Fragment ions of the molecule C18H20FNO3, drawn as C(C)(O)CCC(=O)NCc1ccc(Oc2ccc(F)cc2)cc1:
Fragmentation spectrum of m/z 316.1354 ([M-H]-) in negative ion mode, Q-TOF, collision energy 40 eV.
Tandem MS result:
strong (>30%): 111.025 [C6H4FO-] 187.057 [C12H8FO-]
medium (5-30%): 120.046 [C7H6NO-] 272.114
weak (<5%): 99.046 [C5H7O2-] 176.073 314.118
Collision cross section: 183.7
